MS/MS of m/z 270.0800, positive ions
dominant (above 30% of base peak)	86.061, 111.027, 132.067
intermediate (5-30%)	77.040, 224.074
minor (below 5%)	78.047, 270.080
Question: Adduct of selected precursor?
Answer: [M+H]+
Question: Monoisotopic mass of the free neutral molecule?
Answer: 269.0722
Question: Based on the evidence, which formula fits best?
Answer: C12H15NO4S
Question: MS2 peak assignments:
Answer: 132.067 C5H10NO3+; 111.027 C6H7S+; 86.061 C4H8NO+
Question: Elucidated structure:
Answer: Cc1ccc(CC(=O)N2CCOCC2C(=O)O)s1
Question: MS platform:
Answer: Bruker timsTOF Pro 2
Question: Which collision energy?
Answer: 20/40/60 eV combined
Question: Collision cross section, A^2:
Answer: 158.4
